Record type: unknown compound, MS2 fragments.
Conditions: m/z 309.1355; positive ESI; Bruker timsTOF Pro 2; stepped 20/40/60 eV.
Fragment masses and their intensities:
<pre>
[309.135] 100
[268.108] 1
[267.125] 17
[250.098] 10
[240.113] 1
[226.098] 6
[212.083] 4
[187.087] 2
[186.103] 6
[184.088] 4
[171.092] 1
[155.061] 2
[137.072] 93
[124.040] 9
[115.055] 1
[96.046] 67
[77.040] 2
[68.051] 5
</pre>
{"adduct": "[M+H]+", "neutral_mass": "308.1273", "precursor_ion": "C17H17N4O2+", "fragments": "267.125 C15H15N4O+, 186.103 C11H12N3+, 137.072 C7H9N2O+, 124.040 C6H6NO2+, 96.046 C5H6NO+", "formula": "C17H16N4O2", "rdbe": "12", "groups": "amide, benzene ring", "smiles": "Cc1nc(C)c(C(=O)N(C)c2ccc(-c3ccccc3)nn2)o1", "name": "N,2,4-trimethyl-N-(6-phenylpyridazin-3-yl)-1,3-oxazole-5-carboxamide"}
